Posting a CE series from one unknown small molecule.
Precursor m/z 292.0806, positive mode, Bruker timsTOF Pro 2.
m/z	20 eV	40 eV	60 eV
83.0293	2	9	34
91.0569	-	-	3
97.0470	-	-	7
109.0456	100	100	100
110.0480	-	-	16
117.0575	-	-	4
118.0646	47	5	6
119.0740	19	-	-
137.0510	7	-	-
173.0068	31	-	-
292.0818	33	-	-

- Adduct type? [M+H-NH3]+
- Assign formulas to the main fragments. 173.0068 C7H6FO2S+; 118.0646 C8H8N+; 109.0456 C7H6F+
- Proposed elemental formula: C15H17FN2O2S
- Annotation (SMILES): Cc1c(F)cccc1S(=O)(=O)NCC(N)c1ccccc1
